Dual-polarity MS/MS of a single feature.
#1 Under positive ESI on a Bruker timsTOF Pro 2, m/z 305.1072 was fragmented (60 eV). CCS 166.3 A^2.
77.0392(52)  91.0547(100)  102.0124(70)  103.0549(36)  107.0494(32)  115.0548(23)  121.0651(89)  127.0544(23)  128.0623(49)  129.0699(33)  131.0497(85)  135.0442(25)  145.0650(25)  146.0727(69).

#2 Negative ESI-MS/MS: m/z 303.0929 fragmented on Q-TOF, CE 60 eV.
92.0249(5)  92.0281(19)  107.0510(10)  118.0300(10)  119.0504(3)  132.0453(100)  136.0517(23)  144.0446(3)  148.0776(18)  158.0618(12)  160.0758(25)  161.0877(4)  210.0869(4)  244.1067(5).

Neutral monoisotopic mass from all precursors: 304.0999 from 305.1072 as [M+H]+; 304.1002 from 303.0929 as [M-H]-.
Formula	C14H16N4O2S
Fragments	from the [M-H]- precursor, 160.0758 C10H10NO-; 158.0618 C10H8NO-; 148.0776 C9H10NO-; 132.0453 C8H6NO-; 107.0510 C7H7O-
Smiles	c1(OC)cccc(C2CCCN2C(=O)Nc2nncs2)c1
